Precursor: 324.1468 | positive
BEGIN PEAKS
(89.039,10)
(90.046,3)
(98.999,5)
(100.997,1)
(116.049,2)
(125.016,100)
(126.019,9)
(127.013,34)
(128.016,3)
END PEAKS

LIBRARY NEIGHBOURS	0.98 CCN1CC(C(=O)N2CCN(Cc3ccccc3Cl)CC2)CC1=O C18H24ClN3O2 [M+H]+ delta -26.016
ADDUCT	[M+H]+
CANDIDATE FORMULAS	C15H22N3O3P (-1.1 ppm), C16H22ClN3O2 (-1.6 ppm), C11H22ClF4N3O (+2.4 ppm), C22H17N3 (-8.4 ppm); 33 CHNOPSFCl formulas within 10 ppm
FORMULA	C16H22ClN3O2
SMILES	CC(C)N(Cc1cccc(Cl)c1)C(=O)CNC(=O)NC1CC1
INSTRUMENT	Bruker timsTOF Pro 2
COLLISION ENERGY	60 eV
CCS	174.8
